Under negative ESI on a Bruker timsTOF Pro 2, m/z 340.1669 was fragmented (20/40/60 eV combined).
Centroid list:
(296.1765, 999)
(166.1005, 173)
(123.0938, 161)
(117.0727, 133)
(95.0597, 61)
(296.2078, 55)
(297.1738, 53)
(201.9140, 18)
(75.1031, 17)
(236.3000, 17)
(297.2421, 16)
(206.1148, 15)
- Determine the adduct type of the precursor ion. [M-H]-
- Assign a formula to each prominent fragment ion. 296.1765 C18H22N3O-, 166.1005 C8H12N3O-, 123.0938 C7H11N2-, 117.0727 C9H9-
- Deduce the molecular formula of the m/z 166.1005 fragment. C8H12N3O-
- Molecular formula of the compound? C19H23N3O3
- Count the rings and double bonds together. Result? 10
- What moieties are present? carboxylic acid; amide; benzene ring; pyrrolidine; pyrazole
- Resolved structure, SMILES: CCn1nc(C)c(C(=O)N2CCC(C(=O)O)(c3ccccc3)C2)c1C
- Record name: 1-(1-ethyl-3,5-dimethyl-1H-pyrazole-4-carbonyl)-3-phenylpyrrolidine-3-carboxylic acid
